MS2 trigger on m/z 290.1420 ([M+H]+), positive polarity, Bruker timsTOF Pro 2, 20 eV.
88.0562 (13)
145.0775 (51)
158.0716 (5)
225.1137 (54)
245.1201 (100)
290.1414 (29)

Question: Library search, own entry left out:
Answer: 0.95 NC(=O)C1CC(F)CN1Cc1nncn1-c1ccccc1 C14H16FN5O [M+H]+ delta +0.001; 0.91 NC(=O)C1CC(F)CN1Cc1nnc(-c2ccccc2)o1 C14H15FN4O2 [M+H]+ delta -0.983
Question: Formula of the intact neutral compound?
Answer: C14H16FN5O
Question: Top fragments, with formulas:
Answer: 245.1201 C13H14FN4+, 225.1137 C13H13N4+, 145.0775 C6H10FN2O+
Question: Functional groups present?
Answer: amide, tertiary amine, benzene ring, pyrrolidine
Question: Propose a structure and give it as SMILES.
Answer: NC(=O)C1CC(F)CN1Cc1ncnn1-c1ccccc1
